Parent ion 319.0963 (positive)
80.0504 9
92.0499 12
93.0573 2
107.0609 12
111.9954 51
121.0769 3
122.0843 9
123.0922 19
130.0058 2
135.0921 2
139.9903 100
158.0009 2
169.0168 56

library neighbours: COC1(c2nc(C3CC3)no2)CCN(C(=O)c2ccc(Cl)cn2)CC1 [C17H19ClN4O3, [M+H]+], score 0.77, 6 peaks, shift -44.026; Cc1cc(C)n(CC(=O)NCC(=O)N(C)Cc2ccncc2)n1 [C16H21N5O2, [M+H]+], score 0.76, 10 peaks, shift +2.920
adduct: [M+H]+
candidate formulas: C15H15ClN4O2 (+2.1 ppm), C13H19FN2O2S2 (+5.7 ppm), C9H20Cl2N4O4 (+9.0 ppm); 75 CHNOPSFCl formulas within 10 ppm
formula: C15H15ClN4O2
fragments: 169.0168 C7H6ClN2O+; 139.9903 C6H3ClNO+; 111.9954 C5H3ClN+
smiles: CN(Cc1ccncc1)C(=O)CNC(=O)c1ccc(Cl)cn1
instrument: Bruker timsTOF Pro 2
collision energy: 40 eV
ccs: 176.0
